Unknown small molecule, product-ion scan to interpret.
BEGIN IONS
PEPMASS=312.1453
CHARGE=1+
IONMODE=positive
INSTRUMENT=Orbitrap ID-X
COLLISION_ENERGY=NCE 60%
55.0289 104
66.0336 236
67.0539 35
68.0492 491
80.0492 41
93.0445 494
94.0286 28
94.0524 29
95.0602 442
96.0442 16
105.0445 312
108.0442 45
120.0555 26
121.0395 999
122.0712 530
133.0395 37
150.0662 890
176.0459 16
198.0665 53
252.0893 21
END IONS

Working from [M+H]+: M = 312.1453 - 1.0073 = 311.1380 Da.
Mass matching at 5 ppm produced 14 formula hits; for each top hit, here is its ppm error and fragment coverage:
C16H17N5O2 -0.6 ppm, 100%
C11H18ClN9 +2.1 ppm, 99%
C10H23Cl2N7 -3.8 ppm, 54%
C13H18FN5O3 -4.3 ppm, 99%
Result: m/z 176.0459 explained (C8H6N3O2+, C16H17N5O2); not explained (C11H18ClN9).
Scoring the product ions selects C16H17N5O2 (mass error -0.6 ppm, RDBE 11).
Which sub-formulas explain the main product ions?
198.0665 C11H8N3O+, loss of C5H10N2O
150.0662 C7H8N3O+, loss of C9H10N2O
133.0395 C7H5N2O+, loss of C9H13N3O
122.0712 C6H8N3+, loss of C10H10N2O2
121.0395 C6H5N2O+, loss of C10H13N3O
105.0445 C6H5N2+, loss of C10H13N3O2
95.0602 C5H7N2+, loss of C11H11N3O2
93.0445 C5H5N2+, loss of C11H13N3O2
Likely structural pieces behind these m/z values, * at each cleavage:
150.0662 *C(=O)Nc1cc(*)nn1C(C)C
133.0395 *c1cc(-c2ccco2)nn1*
122.0712 *Nc1cc(*)nn1C(C)C
121.0395 *C(=O)Cc1cncnc1
The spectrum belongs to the C16H17N5O2 compound CC(C)n1nc(-c2ccco2)cc1NC(=O)Cc1cncnc1.
